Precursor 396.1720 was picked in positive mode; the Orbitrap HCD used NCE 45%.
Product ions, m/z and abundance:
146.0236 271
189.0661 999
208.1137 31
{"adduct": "[M+H]+", "formula": "C22H22FN3O3", "precursor_ion": "C22H23FN3O3+", "fragments": "208.1137 C12H15FNO+, 189.0661 C10H9N2O2+, 146.0236 C8H4NO2+", "groups": "ketone, tertiary amine, benzene ring, piperidine, pyrimidine, aryl fluoride", "name": "Ketanserin", "smiles": "O=C(c1ccc(F)cc1)C1CCN(CCn2c(=O)[nH]c3ccccc3c2=O)CC1"}
